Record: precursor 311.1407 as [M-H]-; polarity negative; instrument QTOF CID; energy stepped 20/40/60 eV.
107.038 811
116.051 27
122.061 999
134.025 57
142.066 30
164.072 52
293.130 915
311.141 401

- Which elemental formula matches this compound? C18H20N2O3
- In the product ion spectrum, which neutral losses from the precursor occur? H2O (water) to 293.130
- Which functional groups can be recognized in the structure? amide, alcohol, methoxy, aniline nitrogen, benzene ring
- Please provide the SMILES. COc1cccc(NC(=O)CN2CC(O)Cc3ccccc32)c1
